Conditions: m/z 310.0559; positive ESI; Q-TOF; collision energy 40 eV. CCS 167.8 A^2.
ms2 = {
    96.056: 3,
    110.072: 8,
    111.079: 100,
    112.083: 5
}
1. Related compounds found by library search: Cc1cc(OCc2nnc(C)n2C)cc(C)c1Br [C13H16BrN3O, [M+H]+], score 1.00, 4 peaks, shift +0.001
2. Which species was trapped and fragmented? [M+H]+
3. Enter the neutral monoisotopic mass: 309.0477
4. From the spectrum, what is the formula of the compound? C13H16BrN3O
5. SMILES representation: C(Oc1cc(C)c(Br)cc1C)c1nnc(C)n1C
6. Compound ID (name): 3-[(4-bromo-2,5-dimethylphenoxy)methyl]-4,5-dimethyl-4H-1,2,4-triazole
